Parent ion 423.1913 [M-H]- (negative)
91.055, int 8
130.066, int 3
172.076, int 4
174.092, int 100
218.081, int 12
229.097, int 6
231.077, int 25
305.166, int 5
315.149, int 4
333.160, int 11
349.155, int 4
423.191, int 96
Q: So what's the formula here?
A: C24H28N2O5
Q: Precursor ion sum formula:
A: C24H27N2O5-
Q: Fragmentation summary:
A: 333.160 C21H21N2O2-, 305.166 C20H21N2O-, 231.077 C12H11N2O3-, 229.097 C13H13N2O2-, 218.081 C12H12NO3-, 174.092 C11H12NO-, 172.076 C11H10NO-, 91.055 C7H7-
Q: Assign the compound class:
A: Carboxylic acids and derivatives / Amino acids, peptides, and analogues
Q: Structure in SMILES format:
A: CCOC(=O)C(CCc1ccccc1)NC1CCc2ccccc2N(CC(=O)O)C1=O
Q: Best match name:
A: benazepril
Q: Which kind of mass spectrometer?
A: Orbitrap ID-X
Q: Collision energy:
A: 20% (normalized)
